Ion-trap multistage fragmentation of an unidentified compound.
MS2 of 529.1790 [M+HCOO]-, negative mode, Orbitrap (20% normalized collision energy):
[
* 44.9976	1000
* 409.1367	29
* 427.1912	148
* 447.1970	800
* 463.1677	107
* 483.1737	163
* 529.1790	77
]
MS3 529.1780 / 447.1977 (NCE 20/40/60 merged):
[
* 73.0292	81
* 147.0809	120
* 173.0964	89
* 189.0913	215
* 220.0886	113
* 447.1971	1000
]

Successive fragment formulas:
C26H32ClF2O7-, minus CH3ClO2 gives C25H29F2O5-
{"formula": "C25H31ClF2O5", "smiles": "CCC(=O)OC1(C(=O)CCl)C(C)CC2C3CC(F)C4=CC(=O)C=CC4(C)C3(F)C(O)CC21C", "name": "Halobetasol propionate"}
